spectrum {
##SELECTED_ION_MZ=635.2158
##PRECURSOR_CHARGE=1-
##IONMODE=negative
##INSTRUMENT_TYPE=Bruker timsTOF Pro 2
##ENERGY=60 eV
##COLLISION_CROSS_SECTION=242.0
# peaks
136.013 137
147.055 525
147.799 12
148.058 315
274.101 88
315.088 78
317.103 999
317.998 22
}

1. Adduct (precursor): [2M-H]-
2. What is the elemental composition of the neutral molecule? C18H14N4O2
3. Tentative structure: Cn1c(=O)[nH]c2ccc(C(=O)Nc3cnc4ccccc4c3)cc21
